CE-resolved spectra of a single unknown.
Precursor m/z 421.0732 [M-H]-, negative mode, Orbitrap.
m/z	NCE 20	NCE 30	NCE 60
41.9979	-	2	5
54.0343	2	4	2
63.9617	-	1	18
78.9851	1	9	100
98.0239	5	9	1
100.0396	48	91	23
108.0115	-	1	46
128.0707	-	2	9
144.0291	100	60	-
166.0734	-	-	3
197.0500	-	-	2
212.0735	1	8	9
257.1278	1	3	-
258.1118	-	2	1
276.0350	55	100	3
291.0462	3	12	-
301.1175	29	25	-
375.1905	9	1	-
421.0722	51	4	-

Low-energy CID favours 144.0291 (C5H6NO4-), whereas high-energy CID favours 78.9851 (CH3O2S-).
Fragments: 291.0462 C10H15N2O4S2-, 144.0291 C5H6NO4-, 108.0115 C2H6NO2S-, 100.0396 C4H6NO2-, 78.9851 CH3O2S-, 63.9617 O2S-
Formula: C15H22N2O8S2
Smiles: S(=O)(=O)(NC(CCC(=O)O)C(=O)O)c1ccc(C)c(N(C)S(C)(=O)=O)c1C
